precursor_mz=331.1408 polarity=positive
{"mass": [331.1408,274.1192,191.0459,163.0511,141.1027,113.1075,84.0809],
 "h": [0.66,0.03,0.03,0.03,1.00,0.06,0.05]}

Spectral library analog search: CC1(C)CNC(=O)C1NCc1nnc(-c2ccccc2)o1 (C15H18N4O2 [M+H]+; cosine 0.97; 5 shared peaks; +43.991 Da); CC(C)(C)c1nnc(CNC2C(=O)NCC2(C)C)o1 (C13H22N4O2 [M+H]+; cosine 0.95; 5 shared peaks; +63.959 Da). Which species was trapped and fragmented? [M+H]+. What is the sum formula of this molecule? C16H18N4O4. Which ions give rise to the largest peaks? 141.1027 C7H13N2O+, 113.1075 C6H13N2+, 84.0809 C5H10N+. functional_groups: lactam; secondary amine; benzene ring. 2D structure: c1(CNC2C(=O)NCC2(C)C)nc(-c2ccc3c(c2)OCO3)no1. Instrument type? Bruker timsTOF Pro 2. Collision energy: 20 eV. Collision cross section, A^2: 178.1.
